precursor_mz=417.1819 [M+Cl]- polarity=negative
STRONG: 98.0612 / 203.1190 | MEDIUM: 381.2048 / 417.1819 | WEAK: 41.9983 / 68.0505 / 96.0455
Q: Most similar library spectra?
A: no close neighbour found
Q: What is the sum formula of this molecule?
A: C20H26N6O2
Q: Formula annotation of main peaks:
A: 381.2048 C20H25N6O2-, 203.1190 C12H15N2O-, 98.0612 C5H8NO-, 96.0455 C5H6NO-, 68.0505 C4H6N-
Q: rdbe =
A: 11
Q: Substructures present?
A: lactam, urea, benzene ring
Q: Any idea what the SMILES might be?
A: Cc1nnc2n1CC(NC(=O)Nc1cccc(CN3CCCCC3=O)c1)CC2
Q: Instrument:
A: Orbitrap ID-X, MSn scans merged into one pseudo-MS2
Q: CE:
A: NCE 20/30/40/60 merged
